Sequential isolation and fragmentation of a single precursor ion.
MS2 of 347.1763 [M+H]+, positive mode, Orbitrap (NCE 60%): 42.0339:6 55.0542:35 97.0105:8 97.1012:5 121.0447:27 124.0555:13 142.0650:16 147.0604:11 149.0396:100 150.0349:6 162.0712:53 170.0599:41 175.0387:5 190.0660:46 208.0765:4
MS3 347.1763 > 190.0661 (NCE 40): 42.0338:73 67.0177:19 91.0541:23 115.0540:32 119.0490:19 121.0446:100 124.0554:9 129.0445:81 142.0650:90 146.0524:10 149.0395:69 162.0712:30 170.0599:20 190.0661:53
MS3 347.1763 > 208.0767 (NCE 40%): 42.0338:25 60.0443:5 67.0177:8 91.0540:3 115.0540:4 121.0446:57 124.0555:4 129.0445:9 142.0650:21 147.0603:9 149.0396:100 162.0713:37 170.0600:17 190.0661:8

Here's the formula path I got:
C19H24FN2O3+ -(C8H15NO2)-> C11H9FNO+
C19H24FN2O3+ -(C8H13NO)-> C11H11FNO2+
What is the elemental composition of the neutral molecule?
C19H23FN2O3
Structure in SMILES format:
CC1=C(C(=O)OCC2CCCCC2)C(c2ccccc2F)NC(=O)N1
